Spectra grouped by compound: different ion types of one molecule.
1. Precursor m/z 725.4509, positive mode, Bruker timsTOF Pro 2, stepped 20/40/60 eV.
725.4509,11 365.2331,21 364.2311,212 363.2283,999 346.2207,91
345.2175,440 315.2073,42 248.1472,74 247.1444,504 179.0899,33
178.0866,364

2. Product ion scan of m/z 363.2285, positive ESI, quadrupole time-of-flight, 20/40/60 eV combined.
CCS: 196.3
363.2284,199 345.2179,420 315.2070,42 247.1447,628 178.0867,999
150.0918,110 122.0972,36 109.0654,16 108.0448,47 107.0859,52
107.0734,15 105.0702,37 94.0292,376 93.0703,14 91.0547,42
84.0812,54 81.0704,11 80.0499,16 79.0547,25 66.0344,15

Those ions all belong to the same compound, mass 362.2218 from 725.4509 as [2M+H]+; 362.2212 from 363.2285 as [M+H]+.
FORMULA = C20H30N2O4
FRAGMENTS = from the [2M+H]+ precursor, 363.2283 C20H31N2O4+; 345.2175 C20H29N2O3+; 315.2073 C19H27N2O2+; 247.1444 C14H19N2O2+; 178.0866 C10H12NO2+
SMILES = CC(C)Cc1cc(C(=O)N2CCCC2C2COCCC2(C)O)cc(O)n1
